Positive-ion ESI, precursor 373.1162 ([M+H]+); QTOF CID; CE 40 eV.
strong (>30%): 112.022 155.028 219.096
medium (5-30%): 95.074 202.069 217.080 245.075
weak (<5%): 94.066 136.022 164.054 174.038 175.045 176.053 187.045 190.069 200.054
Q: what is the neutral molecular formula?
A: C18H20N4OS2
Q: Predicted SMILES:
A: C(Cc1nccs1)NC(=O)N1CCC(c2nc3ccccc3s2)CC1
Q: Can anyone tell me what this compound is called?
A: 4-(1,3-benzothiazol-2-yl)-N-[2-(1,3-thiazol-2-yl)ethyl]piperidine-1-carboxamide
